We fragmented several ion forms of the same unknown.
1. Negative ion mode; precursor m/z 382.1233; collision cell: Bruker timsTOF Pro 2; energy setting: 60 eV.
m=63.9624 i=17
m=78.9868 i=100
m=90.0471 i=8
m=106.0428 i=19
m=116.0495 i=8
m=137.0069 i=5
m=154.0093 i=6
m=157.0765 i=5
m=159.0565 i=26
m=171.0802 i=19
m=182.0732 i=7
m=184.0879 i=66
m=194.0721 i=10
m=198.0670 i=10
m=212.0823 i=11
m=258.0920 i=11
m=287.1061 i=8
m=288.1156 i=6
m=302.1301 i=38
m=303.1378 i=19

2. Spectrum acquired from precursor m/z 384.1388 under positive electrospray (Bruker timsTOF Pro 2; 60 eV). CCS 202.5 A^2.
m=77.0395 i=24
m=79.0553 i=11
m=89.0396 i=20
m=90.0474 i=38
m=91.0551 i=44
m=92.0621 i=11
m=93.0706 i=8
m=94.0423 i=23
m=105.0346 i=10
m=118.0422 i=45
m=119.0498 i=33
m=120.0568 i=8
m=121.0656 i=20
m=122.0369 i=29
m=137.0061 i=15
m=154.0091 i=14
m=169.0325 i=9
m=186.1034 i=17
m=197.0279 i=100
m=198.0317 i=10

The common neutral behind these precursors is 383.1306 from 382.1233 as [M-H]-, 383.1315 from 384.1388 as [M+H]+.
Formula	C20H21N3O3S
Fragments	from the [M+H]+ precursor, 197.0279 C9H9O3S+; 119.0498 C8H7O+; 91.0551 C7H7+; 90.0474 C7H6+; 77.0395 C6H5+
Smiles	c1cccc(-c2cc(NC(=O)c3ccc(C)c(S(C)(=O)=O)c3)n(C)n2)c1C
Name	3-methanesulfonyl-4-methyl-N-[1-methyl-3-(2-methylphenyl)-1H-pyrazol-5-yl]benzamide
